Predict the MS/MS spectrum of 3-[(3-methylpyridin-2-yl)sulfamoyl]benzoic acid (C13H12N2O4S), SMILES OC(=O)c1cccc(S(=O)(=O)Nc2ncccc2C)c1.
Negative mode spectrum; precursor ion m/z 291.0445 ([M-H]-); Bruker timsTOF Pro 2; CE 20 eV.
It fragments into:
mass/charge	norm. int.	ion
107.0611	76	C6H7N2-
139.9936	16	C6H4O2S-
141.0010	3	C6H5O2S-
171.0232	74	C6H7N2O2S-
183.0926	47
227.0821	72
247.0537	29	C12H11N2O2S-
291.0444	100	C13H11N2O4S-
